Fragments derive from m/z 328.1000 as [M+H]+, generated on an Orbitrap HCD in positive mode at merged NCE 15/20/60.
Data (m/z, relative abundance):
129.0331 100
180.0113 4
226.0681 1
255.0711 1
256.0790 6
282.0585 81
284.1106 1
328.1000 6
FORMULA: C18H17NO3S
SMILES: CCOC(=O)c1c(NC(=O)C#Cc2ccccc2)sc(C)c1C
NAME: ethyl 4,5-dimethyl-2-(3-phenylprop-2-ynoylamino)thiophene-3-carboxylate
